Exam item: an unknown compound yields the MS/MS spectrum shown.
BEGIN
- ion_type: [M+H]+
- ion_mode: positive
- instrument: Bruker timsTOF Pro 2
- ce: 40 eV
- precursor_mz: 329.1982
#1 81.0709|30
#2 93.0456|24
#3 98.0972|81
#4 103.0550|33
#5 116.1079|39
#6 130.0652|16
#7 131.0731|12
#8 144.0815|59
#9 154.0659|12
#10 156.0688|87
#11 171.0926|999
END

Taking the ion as [M+H]+, the neutral mass is 329.1982 - 1.0073 = 328.1909 Da.
formula_candidates=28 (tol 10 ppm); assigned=C18H24N4O2; error=+3.0 ppm; rdbe=9
Which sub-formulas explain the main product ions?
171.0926 C11H11N2+, loss of C7H14N2O2
156.0688 C10H8N2+, loss of C8H17N2O2
116.1079 C6H14NO+, loss of C12H11N3O
103.0550 C8H7+, loss of C10H18N4O2
98.0972 C6H12N+, loss of C12H13N3O2
81.0709 C6H9+, loss of C12H16N4O2
Taken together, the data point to C1(O)CCCCC1NC(=O)NC(C)c1ccccc1-n1cccn1 (C18H24N4O2).
